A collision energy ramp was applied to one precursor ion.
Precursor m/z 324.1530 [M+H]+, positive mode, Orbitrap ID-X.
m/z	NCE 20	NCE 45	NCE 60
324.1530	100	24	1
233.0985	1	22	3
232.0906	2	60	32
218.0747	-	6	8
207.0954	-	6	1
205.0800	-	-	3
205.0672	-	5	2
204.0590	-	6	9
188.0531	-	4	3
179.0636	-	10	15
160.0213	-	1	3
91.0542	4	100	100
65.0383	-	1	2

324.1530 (C19H22N3S+) is most intense at low collision energy but is overtaken by 91.0542 (C7H7+) at high collision energy.
Formula	C19H21N3S
Smiles	CCN(Cc1ccccc1)c1ncnc2sc3c(c12)CCCC3
